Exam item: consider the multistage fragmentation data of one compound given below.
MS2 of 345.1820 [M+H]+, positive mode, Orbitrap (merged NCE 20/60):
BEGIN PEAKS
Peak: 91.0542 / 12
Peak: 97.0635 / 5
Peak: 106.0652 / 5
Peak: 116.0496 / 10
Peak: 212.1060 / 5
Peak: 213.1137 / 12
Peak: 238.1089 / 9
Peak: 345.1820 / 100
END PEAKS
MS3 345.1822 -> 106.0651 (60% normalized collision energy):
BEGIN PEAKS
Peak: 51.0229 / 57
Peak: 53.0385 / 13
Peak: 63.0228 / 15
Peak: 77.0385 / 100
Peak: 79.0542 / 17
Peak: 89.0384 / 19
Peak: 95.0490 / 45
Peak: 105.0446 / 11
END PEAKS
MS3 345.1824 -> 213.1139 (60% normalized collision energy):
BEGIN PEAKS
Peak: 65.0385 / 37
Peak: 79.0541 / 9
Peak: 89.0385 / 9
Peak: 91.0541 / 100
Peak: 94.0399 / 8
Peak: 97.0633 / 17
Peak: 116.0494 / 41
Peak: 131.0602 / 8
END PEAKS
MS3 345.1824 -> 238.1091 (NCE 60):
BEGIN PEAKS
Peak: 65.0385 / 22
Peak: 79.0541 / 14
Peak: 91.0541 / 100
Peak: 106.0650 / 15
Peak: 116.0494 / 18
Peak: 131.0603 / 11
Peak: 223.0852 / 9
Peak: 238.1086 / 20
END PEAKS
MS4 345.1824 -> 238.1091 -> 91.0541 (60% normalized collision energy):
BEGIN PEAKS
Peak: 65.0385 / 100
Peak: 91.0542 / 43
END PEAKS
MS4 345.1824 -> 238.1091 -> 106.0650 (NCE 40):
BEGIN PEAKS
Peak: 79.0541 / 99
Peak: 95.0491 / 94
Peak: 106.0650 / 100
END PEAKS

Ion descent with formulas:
C20H21N6+ -(C13H13N5)-> C7H8N+
C20H21N6+ -(C7H9N)-> C13H12N5+ -(C6H5N5)-> C7H7+
C20H21N6+ -(C7H9N)-> C13H12N5+ -(C6H4N4)-> C7H8N+
1. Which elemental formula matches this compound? C20H20N6
2. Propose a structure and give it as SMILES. c1ccc(C)c(Nc2nc(Nc3ccc(C)cc3)nc3c2cnn3C)c1
